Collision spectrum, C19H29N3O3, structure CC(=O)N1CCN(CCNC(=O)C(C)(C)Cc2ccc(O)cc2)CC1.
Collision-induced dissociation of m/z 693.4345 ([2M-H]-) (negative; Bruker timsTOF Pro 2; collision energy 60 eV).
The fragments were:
+ <5%: 84.048; 86.062; 106.043; 112.077; 127.090; 155.118; 181.133; 238.155
++ 5-30%: 304.203
+++ >30%: 240.173; 346.213
CCS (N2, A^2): 271.5
